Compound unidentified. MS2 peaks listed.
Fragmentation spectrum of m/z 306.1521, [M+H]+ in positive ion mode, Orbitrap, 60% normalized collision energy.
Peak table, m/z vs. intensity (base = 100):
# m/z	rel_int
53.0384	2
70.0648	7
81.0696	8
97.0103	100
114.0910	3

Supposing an [M+H]+ ion, M works out to 306.1521 - 1.0073 = 305.1448 Da.
Accurate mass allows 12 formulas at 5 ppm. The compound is C17H23NO2S (-0.4 ppm, 7 rings plus double bonds).
Key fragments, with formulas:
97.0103 C5H5S+, loss of C12H19NO2
81.0696 C6H9+, loss of C11H15NO2S
70.0648 C4H8N+, loss of C13H16O2S
Proposed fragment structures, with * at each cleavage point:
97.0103 *Cc1cccs1
81.0696 *C1CC=CCC1
Formula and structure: C17H23NO2S; O=C(C1CC=CCC1)N(Cc1cccs1)C1CCOCC1
